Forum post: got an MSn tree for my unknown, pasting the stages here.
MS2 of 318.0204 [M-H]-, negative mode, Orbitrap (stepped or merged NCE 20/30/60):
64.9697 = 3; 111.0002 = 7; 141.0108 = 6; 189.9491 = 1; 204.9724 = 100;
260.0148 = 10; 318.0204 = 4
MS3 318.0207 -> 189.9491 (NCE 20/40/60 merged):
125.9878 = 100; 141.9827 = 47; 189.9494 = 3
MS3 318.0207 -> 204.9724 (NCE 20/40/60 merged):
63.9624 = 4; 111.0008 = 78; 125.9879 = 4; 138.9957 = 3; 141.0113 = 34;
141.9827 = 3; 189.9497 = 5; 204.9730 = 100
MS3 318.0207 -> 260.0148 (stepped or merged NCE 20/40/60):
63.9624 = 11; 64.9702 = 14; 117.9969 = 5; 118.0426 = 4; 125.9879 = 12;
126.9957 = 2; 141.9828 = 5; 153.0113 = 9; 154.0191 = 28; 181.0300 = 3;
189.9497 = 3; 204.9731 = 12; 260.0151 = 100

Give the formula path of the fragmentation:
C12H13ClNO5S- -(C6H10NO2)-> C6H3ClO3S-
C12H13ClNO5S- -(C5H7NO2)-> C7H6ClO3S-
C12H13ClNO5S- -(C2H2O2)-> C10H11ClNO3S-
Neutral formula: C12H14ClNO5S. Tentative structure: O=C(O)CN(CC=C)S(=O)(=O)c1ccc(OC)c(Cl)c1. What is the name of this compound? 2-[N-(prop-2-en-1-yl)-3-chloro-4-methoxybenzenesulfonamido]acetic acid.
